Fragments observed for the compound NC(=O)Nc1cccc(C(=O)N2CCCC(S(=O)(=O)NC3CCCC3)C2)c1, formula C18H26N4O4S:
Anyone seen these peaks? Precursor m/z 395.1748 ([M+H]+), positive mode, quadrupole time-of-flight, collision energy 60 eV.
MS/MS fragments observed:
146.024/1.00(C8H4NO2+) 118.029/0.21(C7H4NO+) 163.051/0.18(C8H7N2O2+) 92.050/0.17(C6H6N+) 135.056/0.17(C7H7N2O+) 90.034/0.14(C6H4N+) 108.044/0.05(C6H6NO+)
